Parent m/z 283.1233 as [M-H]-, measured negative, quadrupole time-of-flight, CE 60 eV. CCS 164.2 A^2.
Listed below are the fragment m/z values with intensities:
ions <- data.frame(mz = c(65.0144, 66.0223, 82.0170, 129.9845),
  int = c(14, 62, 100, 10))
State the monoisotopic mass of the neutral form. 284.1307
Deduce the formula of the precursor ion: C12H19N4O2S-
Note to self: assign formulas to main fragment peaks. 129.9845 C3H2N2O2S-; 66.0223 C3H2N2-; 65.0144 C3HN2-
Annotate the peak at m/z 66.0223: C3H2N2-
Loss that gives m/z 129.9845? C9H17N2
Formula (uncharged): C12H20N4O2S
From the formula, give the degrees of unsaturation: 5
Which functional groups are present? tertiary amine; sulfonamide; piperidine; piperazine; imidazole
Structure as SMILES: CC1CN2CCCCC2CN1S(=O)(=O)c1ncc[nH]1
Which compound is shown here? 2-({3-methyl-octahydro-1H-pyrido[1,2-a]pyrazin-2-yl}sulfonyl)-1H-imidazole
